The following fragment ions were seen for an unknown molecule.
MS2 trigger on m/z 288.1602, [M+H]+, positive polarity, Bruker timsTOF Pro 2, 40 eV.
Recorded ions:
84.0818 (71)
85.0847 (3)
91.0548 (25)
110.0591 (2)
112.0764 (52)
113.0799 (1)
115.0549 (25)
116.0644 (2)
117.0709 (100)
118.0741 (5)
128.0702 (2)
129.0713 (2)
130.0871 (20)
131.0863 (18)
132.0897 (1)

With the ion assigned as [M+H]+, the free molecule has mass 288.1602 - 1.0073 = 287.1529.
Of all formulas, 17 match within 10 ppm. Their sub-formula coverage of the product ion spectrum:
C17H21NO3 +2.7 ppm, 96%
C11H22N5O2P +6.3 ppm, 90%
C10H18FN7O2 +8.1 ppm, 91%
On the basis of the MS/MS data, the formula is C17H21NO3 (+2.7 ppm; 8 rings and double bonds).
Top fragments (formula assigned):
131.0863 C10H11+, loss of C7H11NO3
130.0871 C6H12NO2+, loss of C11H10O
117.0709 C9H9+, loss of C8H13NO3
115.0549 C9H7+, loss of C8H15NO3
112.0764 C6H10NO+, loss of C11H12O2
91.0548 C7H7+, loss of C10H15NO3; benzyl/tropylium
84.0818 C5H10N+, loss of C12H12O3; tetrahydropyridinium (piperidine type)
Cleavage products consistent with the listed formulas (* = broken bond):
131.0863 *CCC=Cc1ccccc1
130.0871 *N1CCCC(C(=O)O)C1
117.0709 *CC=Cc1ccccc1
115.0549 *CC=Cc1ccccc1
These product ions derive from O=C(O)C1CCCN(C(=O)CCC=Cc2ccccc2)C1, molecular formula C17H21NO3.
